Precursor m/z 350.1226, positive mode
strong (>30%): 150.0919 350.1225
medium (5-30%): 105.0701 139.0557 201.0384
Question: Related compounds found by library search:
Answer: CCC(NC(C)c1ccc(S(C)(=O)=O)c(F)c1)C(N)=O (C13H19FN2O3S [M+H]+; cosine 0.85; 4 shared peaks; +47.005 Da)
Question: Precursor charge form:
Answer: [M+H]+
Question: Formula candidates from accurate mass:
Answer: C8H16ClF4N9 (0.0 ppm), C18H20FNO3S (+1.5 ppm), C21H19NO2S (+4.8 ppm); 81 CHNOPSFCl formulas within 10 ppm
Question: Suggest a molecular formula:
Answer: C18H20FNO3S
Question: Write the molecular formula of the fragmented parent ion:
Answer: C18H21FNO3S+
Question: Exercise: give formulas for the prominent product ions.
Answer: 201.0384 C9H10FO2S+, 150.0919 C9H12NO+, 105.0701 C8H9+
Question: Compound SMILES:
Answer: c1(C(C)NC(=O)Cc2cccc(C)c2)ccc(S(C)(=O)=O)c(F)c1
Question: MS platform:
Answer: Bruker timsTOF Pro 2
Question: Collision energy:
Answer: 20 eV
Question: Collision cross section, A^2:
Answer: 185.6
